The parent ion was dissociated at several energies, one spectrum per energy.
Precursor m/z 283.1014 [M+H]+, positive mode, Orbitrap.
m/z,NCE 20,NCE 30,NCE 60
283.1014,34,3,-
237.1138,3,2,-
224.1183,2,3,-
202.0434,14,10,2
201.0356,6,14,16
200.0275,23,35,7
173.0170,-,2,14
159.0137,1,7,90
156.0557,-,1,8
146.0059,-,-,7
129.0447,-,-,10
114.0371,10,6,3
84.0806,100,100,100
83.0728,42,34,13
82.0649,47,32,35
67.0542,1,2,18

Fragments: 202.0434 C10H8N3S+; 201.0356 C10H7N3S+; 200.0275 C10H6N3S+; 173.0170 C9H5N2S+; 159.0137 C9H5NS+; 84.0806 C5H10N+; 83.0728 C5H9N+; 82.0649 C5H8N+
Formula: C15H14N4S
Name: Remodelin
Smiles: C1CCCC1=NNc1nc(-c2ccc(C#N)cc2)cs1
